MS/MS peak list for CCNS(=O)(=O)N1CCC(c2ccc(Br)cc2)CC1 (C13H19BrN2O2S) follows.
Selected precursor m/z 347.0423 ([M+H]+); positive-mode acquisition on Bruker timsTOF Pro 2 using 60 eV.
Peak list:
238.025	0.19
168.965	0.30 "C7H6Br+"
154.949	1.00 "C6H4Br+"
130.079	0.27 "C10H10+"
129.071	0.67 "C10H9+"
116.061	0.16 "C9H8+"
115.055	0.32 "C9H7+"
104.061	0.14 "C8H8+"
91.055	0.12 "C7H7+"
90.045	0.13 "C7H6+"
82.066	0.16 "C5H8N+"
79.981	0.33 "H2NO2S+"
CCS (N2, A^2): 175.1
